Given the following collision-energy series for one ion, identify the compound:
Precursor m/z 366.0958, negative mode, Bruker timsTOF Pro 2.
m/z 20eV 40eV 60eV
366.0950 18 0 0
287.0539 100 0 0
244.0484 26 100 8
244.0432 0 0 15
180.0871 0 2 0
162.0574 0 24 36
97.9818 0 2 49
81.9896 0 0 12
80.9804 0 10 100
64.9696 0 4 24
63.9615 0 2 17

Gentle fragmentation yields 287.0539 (C11H15N2O3S2-) as the main ion, while stronger fragmentation makes 80.9804 (C4HS-) the main ion.
{"adduct": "[M-H]-", "fragments": "287.0539 C11H15N2O3S2-, 244.0484 C10H14NO2S2-, 81.9896 C4H2S-, 80.9804 C4HS-, 64.9696 HO2S-, 63.9615 O2S-", "formula": "C16H21N3O3S2", "smiles": "CC1CCN(S(=O)(=O)c2ccc(C(=O)NCc3ccc[nH]3)s2)CC1"}
